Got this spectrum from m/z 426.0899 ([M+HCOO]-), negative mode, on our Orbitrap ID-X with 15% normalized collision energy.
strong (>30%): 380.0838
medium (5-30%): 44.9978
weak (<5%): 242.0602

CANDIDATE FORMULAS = C17H20ClN3O3S (+0.8 ppm), C14H15N5O8 (-1.0 ppm), C16H20N3O4PS (+1.3 ppm), C15H22ClFNO5P (+2.3 ppm); 78 CHNOPSFCl formulas within 5 ppm
FORMULA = C17H20ClN3O3S
FRAGMENTS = 380.0838 C17H19ClN3O3S-
GROUPS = lactam, sulfonamide, benzene ring, aryl chloride
SMILES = CN1CCCn2cc(S(=O)(=O)NCCc3ccc(Cl)cc3)cc2C1=O
NAME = N-[2-(4-CHLOROPHENYL)ETHYL]-2-METHYL-1-OXO-1H,2H,3H,4H,5H-PYRROLO[1,2-A][1,4]DIAZEPINE-8-SULFONAMIDE
